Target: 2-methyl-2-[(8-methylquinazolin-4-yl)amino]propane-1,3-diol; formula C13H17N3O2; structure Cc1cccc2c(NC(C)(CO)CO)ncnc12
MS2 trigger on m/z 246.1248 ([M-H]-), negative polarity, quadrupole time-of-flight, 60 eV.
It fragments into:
- abundant [> 30 %]: 157.0768,141.0458 [C9H5N2-],131.0609 [C8H7N2-]
- less abundant [5–30 %]: 182.0717 [C11H8N3-],159.0548,158.0725 [C9H8N3-]
- low abundance [≤ 5 %]: 116.0518
Ion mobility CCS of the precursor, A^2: 156.9
